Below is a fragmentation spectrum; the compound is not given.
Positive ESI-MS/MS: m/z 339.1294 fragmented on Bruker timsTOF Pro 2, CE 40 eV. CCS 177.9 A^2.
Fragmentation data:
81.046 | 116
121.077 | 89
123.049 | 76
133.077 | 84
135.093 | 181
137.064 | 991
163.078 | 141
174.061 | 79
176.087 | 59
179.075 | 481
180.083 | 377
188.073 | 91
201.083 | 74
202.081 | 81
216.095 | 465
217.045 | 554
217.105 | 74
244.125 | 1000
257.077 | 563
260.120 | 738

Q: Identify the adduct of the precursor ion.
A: [M+H]+
Q: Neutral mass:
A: 338.1213
Q: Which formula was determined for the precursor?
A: C15H20FN4O2S+
Q: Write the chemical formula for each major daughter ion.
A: 257.077 C11H14FN2O2S+; 244.125 C14H15FN3+; 217.045 C8H10FN2O2S+; 216.095 C12H11FN3+; 201.083 C12H10FN2+; 176.087 C11H11FN+
Q: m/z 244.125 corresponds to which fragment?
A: C14H15FN3+
Q: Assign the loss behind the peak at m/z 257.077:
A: C4H6N2
Q: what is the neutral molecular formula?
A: C15H19FN4O2S
Q: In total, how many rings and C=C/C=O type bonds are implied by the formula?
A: 8
Q: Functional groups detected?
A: aniline nitrogen, sulfonamide, benzene ring, piperidine, pyrazole, aryl fluoride
Q: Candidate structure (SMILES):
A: CNS(=O)(=O)c1ccc(N2CCCC(c3ccn[nH]3)C2)c(F)c1
